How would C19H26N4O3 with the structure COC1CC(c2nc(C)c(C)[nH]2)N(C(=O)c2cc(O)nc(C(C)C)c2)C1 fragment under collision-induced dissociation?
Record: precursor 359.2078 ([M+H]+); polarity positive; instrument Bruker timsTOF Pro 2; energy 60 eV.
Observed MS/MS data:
|m/z|RA|Ion|
|:-:|:-:|:-:|
|151.0874|6|C8H11N2O+|
|147.0923|100|C9H11N2+|
|146.0846|5|C9H10N2+|
|136.0763|7|C8H10NO+|
|132.0689|16|C8H8N2+|
|131.0613|7|C8H7N2+|
|123.0924|10|C7H11N2+|
|108.0814|5|C7H10N+|
|93.0704|6||
|91.0549|8||
|77.0396|7||
Ion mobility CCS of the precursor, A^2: 196.2
